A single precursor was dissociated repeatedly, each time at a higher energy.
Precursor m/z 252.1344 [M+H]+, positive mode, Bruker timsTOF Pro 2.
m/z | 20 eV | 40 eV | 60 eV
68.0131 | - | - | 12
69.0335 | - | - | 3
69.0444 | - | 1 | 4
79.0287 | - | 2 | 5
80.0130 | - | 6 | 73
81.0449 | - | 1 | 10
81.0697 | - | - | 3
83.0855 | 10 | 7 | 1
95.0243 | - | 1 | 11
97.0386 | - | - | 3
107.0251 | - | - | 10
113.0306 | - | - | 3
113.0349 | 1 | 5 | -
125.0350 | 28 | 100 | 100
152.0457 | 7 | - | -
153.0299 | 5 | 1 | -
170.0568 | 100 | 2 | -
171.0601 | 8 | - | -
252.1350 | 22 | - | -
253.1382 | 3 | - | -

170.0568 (C6H8N3O3+) rules the low-energy spectrum, and 125.0350 (C5H5N2O2+) rules the high-energy one.
- MolecularFormula: C12H17N3O3
- Inferred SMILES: O=C(Cn1cc(C(=O)O)cn1)NC1CCCCC1
- Chemical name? 1-[(cyclohexylcarbamoyl)methyl]-1H-pyrazole-4-carboxylic acid
